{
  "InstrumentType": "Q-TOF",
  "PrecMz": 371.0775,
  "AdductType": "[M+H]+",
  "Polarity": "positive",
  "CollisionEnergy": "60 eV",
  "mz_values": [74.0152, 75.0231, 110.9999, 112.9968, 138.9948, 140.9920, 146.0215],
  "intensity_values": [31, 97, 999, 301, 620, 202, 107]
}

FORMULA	C17H14ClF3N2O2
NAME	4-[(4-chlorophenyl)formamido]-N-(2,3,4-trifluorophenyl)butanamide
SMILES	O=C(CCCNC(=O)c1ccc(Cl)cc1)Nc1ccc(F)c(F)c1F
